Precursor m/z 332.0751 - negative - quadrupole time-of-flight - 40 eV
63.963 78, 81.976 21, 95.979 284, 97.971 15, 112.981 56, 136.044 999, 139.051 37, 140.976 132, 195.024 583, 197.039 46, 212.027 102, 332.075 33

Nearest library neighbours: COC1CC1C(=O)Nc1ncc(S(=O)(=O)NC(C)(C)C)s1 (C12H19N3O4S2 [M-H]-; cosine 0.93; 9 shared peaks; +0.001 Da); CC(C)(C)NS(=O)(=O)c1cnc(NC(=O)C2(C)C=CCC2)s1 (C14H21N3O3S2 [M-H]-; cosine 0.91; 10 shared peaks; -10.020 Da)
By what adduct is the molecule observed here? [M-H]-
Formula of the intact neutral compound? C12H19N3O4S2
Fragment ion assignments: 197.039 C8H9N2O2S-, 195.024 C8H7N2O2S-, 136.044 C4H10NO2S-, 95.979 C3N2S-, 63.963 O2S-
Deduced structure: CC(C)(C)NS(=O)(=O)c1cnc(NC(=O)C2CCCO2)s1
Q: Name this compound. N-[5-(tert-butylsulfamoyl)-1,3-thiazol-2-yl]oxolane-2-carboxamide
